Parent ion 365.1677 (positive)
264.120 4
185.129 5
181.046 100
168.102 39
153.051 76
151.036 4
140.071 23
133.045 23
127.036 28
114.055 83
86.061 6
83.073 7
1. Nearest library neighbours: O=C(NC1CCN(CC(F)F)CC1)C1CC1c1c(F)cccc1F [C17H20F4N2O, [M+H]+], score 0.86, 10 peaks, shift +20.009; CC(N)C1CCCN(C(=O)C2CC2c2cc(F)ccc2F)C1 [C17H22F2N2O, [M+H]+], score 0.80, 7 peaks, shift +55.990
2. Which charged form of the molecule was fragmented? [M+H]+
3. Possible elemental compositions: C19H22F2N2O3 (+1.6 ppm), C14H20F4N6O (-8.4 ppm), C17H24N4O3S (+9.6 ppm); 76 CHNOPSFCl formulas within 10 ppm
4. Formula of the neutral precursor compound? C19H22F2N2O3
5. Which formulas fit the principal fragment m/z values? 181.046 C10H7F2O+, 168.102 C9H14NO2+, 153.051 C9H7F2+, 140.071 C7H10NO2+, 133.045 C9H6F+, 127.036 C7H5F2+, 114.055 C5H8NO2+, 83.073 C5H9N+
6. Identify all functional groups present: lactone; amide; tertiary amine; benzene ring; piperidine; aryl fluoride
7. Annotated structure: O=C(NC1CCN(C2CCOC2=O)CC1)C1CC1c1c(F)cccc1F
8. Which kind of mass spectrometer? Bruker timsTOF Pro 2
9. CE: 40 eV
10. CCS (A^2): 187.3
